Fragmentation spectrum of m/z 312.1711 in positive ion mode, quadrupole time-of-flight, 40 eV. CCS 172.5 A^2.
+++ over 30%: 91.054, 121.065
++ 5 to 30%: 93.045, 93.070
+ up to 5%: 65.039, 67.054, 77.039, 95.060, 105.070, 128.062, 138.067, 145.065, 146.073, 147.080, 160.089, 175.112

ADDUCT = [M+H]+
NEUTRAL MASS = 311.1634
FORMULA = C18H21N3O2
PRECURSOR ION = C18H22N3O2+
FRAGMENTS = 121.065 C8H9O+, 93.045 C5H5N2+, 91.054 C7H7+
RDBE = 10
SMILES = COc1ccccc1C1(CNC(=O)c2cnc(C)cn2)CCC1
